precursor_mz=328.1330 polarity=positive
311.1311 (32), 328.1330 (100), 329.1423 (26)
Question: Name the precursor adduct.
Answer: [M]+
Question: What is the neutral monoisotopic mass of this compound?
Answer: 328.1342
Question: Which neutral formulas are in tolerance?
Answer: C14H21ClF4N2 (+1.9 ppm), C19H21ClN2O (-2.1 ppm), C12H20F4N4S (-2.8 ppm); 27 CHNOPSFCl formulas within 5 ppm
Question: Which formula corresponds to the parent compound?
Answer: C19H21ClN2O
Question: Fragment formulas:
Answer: 311.1311 C19H20ClN2+
Question: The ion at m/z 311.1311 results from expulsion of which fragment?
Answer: HO
Question: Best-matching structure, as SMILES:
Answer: C1CN(c2cc(N)cc(C(=O)c3ccc(Cl)cc3)c2)CCC1C
Question: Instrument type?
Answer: Orbitrap ID-X
Question: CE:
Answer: NCE 20/45/60 merged
